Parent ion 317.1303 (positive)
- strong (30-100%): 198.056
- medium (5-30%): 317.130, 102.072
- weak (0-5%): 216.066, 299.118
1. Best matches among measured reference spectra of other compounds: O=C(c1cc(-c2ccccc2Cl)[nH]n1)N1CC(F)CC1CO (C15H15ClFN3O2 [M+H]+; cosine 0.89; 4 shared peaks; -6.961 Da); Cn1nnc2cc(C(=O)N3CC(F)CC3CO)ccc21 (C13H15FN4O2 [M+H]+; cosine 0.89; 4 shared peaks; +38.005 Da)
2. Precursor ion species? [M+H]+
3. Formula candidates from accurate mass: C17H17FN2O3 (+2.2 ppm), C15H19F3N2S (+2.9 ppm), C17H17F5 (-6.4 ppm), C13H23ClF2O4 (-7.2 ppm); 53 CHNOPSFCl formulas within 10 ppm
4. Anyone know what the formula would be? C17H17FN2O3
5. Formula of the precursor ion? C17H18FN2O3+
6. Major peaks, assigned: 216.066 C12H10NO3+, 102.072 C5H9FN+
7. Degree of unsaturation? 10
8. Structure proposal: O=C(c1ccc(Oc2cccnc2)cc1)N1CC(F)CC1CO
9. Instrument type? Bruker timsTOF Pro 2
10. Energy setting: 20 eV
11. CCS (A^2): 179.5
